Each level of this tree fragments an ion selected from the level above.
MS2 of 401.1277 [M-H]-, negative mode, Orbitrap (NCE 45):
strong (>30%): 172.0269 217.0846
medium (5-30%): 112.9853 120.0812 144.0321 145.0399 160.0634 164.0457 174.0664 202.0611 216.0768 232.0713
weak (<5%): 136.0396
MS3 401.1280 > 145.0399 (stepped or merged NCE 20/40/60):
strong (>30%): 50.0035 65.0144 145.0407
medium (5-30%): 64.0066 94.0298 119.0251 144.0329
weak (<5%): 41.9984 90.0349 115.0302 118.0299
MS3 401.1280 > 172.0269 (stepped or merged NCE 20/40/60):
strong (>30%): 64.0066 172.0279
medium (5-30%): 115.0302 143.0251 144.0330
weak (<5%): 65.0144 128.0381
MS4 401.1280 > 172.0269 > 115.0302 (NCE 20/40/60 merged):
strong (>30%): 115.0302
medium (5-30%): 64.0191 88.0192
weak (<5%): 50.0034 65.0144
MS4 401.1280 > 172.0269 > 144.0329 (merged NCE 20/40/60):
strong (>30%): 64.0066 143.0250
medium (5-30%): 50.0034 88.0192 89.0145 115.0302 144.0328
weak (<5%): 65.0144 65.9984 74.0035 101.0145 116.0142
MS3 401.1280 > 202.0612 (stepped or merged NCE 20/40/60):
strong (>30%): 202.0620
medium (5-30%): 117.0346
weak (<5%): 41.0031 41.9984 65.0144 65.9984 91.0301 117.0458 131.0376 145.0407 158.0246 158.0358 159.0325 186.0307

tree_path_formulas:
C19H21N4O4S- -(C9H13NO2S)-> C10H8N3O2-
Q: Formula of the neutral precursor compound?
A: C19H22N4O4S
Q: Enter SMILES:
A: CCN(c1ccccc1)S(=O)(=O)c1cc(-c2[nH]ncc2C(=O)N(C)C)oc1C
Q: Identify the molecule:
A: 5-{4-[ETHYL(PHENYL)SULFAMOYL]-5-METHYLFURAN-2-YL}-N,N-DIMETHYL-1H-PYRAZOLE-4-CARBOXAMIDE
